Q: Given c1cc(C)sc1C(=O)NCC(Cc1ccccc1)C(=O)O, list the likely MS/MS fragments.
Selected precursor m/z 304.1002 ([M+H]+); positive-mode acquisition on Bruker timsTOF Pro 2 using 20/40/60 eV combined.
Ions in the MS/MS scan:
strong (>30%): 125.0060 [C6H5OS+]
medium (5-30%): 97.0107 [C5H5S+] 115.0544 [C9H7+] 117.0702 [C9H9+] 127.0024 142.0324 [C6H8NOS+] 145.0653 [C10H9O+] 286.0902 [C16H16NO2S+]
weak (<5%): 91.0545 [C7H7+] 133.0651 [C9H9O+] 154.0327 [C7H8NOS+] 162.0921 [C10H12NO+]
